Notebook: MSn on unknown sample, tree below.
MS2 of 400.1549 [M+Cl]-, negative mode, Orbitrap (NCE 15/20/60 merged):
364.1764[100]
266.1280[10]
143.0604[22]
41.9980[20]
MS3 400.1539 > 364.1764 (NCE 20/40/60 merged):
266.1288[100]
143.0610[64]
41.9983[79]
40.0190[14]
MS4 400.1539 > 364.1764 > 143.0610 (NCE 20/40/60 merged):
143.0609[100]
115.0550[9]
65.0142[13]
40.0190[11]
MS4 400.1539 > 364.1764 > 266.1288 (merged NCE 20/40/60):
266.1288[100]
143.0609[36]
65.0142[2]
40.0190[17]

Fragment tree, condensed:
C20H23ClN5O2- -(ClH)-> C20H22N5O2- -(C11H15N3O2)-> C9H7N2-
C20H23ClN5O2- -(ClH)-> C20H22N5O2- -(C4H6N2O)-> C16H16N3O-
Question: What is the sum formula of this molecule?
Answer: C20H23N5O2
Question: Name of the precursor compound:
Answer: N-[1-(3-ETHYL-1,2,4-OXADIAZOL-5-YL)CYCLOHEXYL]-3-PHENYL-1H-PYRAZOLE-5-CARBOXAMIDE
Question: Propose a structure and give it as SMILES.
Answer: CCc1noc(C2(NC(=O)c3cc(-c4ccccc4)n[nH]3)CCCCC2)n1
